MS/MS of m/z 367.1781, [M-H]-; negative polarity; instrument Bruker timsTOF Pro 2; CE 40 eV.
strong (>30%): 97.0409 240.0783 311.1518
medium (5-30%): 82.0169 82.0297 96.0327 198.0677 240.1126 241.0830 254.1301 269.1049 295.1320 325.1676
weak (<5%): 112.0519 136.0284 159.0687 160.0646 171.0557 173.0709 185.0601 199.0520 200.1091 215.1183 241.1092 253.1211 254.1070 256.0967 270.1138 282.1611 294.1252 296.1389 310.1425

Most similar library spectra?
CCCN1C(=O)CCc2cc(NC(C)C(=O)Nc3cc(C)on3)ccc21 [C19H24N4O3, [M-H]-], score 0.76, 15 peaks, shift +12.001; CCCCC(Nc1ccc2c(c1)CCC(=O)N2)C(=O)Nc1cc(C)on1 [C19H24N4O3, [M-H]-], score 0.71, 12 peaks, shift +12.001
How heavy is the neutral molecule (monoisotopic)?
368.1848
From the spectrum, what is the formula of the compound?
C20H24N4O3
MS2 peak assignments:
311.1518 C17H19N4O2-, 240.0783 C13H10N3O2-, 97.0409 C4H5N2O-
What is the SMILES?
Cc1cc(NC(=O)C(C)Nc2ccc3c(c2)CCC(=O)N3CC2CC2)no1
